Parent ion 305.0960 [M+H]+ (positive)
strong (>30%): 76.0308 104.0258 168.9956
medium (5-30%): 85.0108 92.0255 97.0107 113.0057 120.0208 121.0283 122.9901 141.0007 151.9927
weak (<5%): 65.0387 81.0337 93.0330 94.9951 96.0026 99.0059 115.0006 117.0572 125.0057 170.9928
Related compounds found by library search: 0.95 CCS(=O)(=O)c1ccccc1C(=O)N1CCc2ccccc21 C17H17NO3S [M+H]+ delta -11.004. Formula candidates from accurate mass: C11H19ClF2O5 (-0.6 ppm), C15H16N2O3S (+1.8 ppm), C12H14F2N2O5 (+5.4 ppm); 59 CHNOPSFCl formulas within 10 ppm. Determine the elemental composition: C15H16N2O3S. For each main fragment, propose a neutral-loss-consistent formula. 168.9956 C7H5O3S+; 151.9927 C7H4O2S+; 141.0007 C6H5O2S+; 122.9901 C6H3OS+; 113.0057 C5H5OS+; 104.0258 C7H4O+; 97.0107 C5H5S+; 76.0308 C6H4+. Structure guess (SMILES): CCS(=O)(=O)c1ccccc1C(=O)N(C)c1ccccn1. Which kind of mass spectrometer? Bruker timsTOF Pro 2. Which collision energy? 60 eV. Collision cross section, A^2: 162.9.
